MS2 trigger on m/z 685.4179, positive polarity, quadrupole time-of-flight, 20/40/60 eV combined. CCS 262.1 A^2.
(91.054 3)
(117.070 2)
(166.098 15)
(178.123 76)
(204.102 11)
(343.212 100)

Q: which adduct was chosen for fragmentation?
[2M+H]+
What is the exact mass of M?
342.2056
Candidate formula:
C19H26N4O2
Which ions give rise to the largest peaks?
343.212 C19H27N4O2+, 204.102 C12H14NO2+, 178.123 C11H16NO+, 166.098 C8H12N3O+
2D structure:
C(CCc1cn[nH]c1C)NC(=O)N1CCOC(Cc2ccccc2)C1
State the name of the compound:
2-benzyl-N-[3-(5-methyl-1H-pyrazol-4-yl)propyl]morpholine-4-carboxamide
